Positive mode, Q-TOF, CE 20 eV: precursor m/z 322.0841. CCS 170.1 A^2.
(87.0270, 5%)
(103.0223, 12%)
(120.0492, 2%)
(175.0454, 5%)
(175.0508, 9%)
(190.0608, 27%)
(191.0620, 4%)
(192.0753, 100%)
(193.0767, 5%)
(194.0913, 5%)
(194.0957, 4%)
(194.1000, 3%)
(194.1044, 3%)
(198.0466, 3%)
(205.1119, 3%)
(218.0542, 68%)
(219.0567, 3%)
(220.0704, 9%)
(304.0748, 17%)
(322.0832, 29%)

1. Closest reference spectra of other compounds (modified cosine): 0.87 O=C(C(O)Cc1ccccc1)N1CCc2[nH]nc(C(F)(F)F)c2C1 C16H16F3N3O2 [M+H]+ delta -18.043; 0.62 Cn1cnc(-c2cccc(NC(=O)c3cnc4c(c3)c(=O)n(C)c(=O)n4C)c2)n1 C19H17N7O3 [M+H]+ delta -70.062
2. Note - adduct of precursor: [M+H]+
3. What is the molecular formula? C12H14F3N3O2S
4. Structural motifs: amide; alcohol; thioether; pyrazole; trifluoromethyl
5. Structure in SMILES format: O=C(N1CCc2[nH]nc(C(F)(F)F)c2C1)C1(O)CCSC1
